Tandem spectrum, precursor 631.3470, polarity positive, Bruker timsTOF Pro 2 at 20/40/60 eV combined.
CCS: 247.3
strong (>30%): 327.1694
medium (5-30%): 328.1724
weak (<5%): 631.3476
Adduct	[2M+Na]+
Neutral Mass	304.1787
Formula	C17H24N2O3
